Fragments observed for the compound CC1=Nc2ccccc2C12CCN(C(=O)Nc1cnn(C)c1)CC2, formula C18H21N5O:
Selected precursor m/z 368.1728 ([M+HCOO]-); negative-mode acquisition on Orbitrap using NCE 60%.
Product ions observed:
44.998   100, 95.025   3 (C4H3N2O-), 96.056   11 (C4H6N3-), 107.012   5 (C4HN3O-), 130.066   2 (C9H8N-), 199.124   21 (C13H15N2-)
